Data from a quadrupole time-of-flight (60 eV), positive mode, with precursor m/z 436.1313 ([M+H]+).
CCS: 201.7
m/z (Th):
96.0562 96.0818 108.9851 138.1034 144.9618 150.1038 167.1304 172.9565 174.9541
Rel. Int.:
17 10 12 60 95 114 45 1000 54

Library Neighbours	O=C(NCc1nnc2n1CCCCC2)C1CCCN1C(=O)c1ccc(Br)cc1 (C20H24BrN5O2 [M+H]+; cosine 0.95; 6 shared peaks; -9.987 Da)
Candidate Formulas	C20H23Cl2N5O2 (+2.6 ppm), C11H27ClN7O5PS (+4.5 ppm), C16H25ClF3NO7 (-7.2 ppm); 228 CHNOPSFCl formulas within 10 ppm
Formula	C20H23Cl2N5O2
Precursor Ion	C20H24Cl2N5O2+
Smiles	C1CCc2nnc(CNC(=O)C3CCCN3C(=O)c3cc(Cl)ccc3Cl)n2CC1
